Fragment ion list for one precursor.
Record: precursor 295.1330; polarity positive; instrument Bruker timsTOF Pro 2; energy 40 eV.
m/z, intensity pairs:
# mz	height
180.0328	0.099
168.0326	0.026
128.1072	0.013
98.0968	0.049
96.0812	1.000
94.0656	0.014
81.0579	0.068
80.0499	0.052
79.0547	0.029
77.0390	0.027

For [M+H]+ the neutral molecule weighs 295.1330 - 1.0073 = 294.1257.
Only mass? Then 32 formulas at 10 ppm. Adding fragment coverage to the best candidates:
C9H16F2N6O3 +1.8 ppm, 100%
C14H19ClN4O +3.3 ppm, 100%
C15H14N6O +9.6 ppm, 100%
Coverage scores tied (C14H19ClN4O, C15H14N6O); formula set to C14H19ClN4O (+3.3 ppm, RDBE 7).
Explaining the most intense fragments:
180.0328 C8H7ClN3+, loss of C6H13NO
98.0968 C6H12N+, loss of C8H8ClN3O
96.0812 C6H10N+, loss of C8H10ClN3O
81.0579 C5H7N+, loss of C9H13ClN3O
80.0499 C5H6N+, loss of C9H14ClN3O
Structural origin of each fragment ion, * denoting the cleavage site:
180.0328 *CNc1nc(C)c(C#N)cc1Cl
98.0968 *CC1(C*)CCCN1
96.0812 *CC1(C*)CCCN1
Conclusion: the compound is n1c(C)c(C#N)cc(Cl)c1NCC1(COC)CCCN1, formula C14H19ClN4O.
